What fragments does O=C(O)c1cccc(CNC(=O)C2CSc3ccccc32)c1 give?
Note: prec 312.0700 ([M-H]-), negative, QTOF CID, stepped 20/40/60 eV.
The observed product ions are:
312.070, 999 = C17H14NO3S-
135.027, 944 = C8H7S-
268.081, 416 = C16H14NOS-
176.035, 222 = C9H6NO3-
225.074, 109
133.011, 94 = C8H5S-
222.092, 54 = C15H12NO-
132.045, 50 = C8H6NO-
150.056, 47 = C8H8NO2-
131.037, 45 = C8H5NO-
178.032, 29 = C9H8NOS-
224.067, 27
